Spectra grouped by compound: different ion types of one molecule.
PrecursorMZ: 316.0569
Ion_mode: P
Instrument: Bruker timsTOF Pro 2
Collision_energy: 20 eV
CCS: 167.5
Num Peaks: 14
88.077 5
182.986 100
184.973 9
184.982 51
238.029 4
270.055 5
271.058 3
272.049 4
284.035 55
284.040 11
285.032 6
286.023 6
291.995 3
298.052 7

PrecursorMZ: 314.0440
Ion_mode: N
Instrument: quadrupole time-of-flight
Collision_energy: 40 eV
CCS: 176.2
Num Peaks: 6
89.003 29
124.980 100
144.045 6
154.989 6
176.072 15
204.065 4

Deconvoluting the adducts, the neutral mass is 315.0496 from 316.0569 as [M+H]+; 315.0513 from 314.0440 as [M-H]-.
Best-fit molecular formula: C13H14ClNO6. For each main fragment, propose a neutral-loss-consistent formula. from the [M-H]- precursor, 204.065 C11H10NO3-; 154.989 C7H4ClO2-; 124.980 C6H2ClO-; 89.003 C6HO-. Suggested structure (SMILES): COCCC(NC(=O)c1cc(Cl)c2c(c1)OCO2)C(=O)O.
